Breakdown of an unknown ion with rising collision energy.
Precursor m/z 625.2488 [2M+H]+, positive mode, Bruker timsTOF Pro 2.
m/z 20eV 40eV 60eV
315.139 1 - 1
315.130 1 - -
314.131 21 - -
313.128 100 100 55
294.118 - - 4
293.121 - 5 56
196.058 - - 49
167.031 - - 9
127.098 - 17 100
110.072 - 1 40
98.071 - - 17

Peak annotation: 293.121 C14H15F2N4O+; 127.098 C5H11N4+; 110.072 C5H8N3+; 98.071 C4H8N3+
Formula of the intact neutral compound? C14H15F3N4O
Inferred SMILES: Cc1nnc(CNC(=O)Cc2cccc(C(F)(F)F)c2)n1C
